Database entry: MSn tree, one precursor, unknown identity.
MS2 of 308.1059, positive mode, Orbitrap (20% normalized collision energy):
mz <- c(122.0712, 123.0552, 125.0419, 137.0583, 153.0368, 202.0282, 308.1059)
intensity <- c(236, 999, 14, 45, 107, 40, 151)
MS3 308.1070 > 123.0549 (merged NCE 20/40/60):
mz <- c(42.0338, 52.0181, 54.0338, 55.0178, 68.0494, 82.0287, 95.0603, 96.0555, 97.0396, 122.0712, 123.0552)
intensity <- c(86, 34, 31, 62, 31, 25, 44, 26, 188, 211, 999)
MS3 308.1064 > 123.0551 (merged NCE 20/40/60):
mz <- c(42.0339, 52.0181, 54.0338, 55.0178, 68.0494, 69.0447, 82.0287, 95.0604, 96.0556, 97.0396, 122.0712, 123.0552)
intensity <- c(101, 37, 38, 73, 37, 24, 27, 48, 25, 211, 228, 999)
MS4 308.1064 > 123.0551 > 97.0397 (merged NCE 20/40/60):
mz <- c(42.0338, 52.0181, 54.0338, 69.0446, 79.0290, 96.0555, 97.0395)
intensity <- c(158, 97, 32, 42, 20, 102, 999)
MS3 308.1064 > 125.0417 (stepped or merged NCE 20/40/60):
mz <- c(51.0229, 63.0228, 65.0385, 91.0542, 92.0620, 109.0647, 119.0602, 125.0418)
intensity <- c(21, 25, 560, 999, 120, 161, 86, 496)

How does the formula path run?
C14H18N3O3S+ -(C8H11NO2S)-> C6H7N2O+ -(C2H2)-> C4H5N2O+
C14H18N3O3S+ -(C7H9N3O3)-> C7H9S+
Q: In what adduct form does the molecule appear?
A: [M+H]+
Q: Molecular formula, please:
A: C14H17N3O3S
Q: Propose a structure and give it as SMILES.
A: Cc1ccc(C)c(S(=O)(=O)NCCn2ncccc2=O)c1
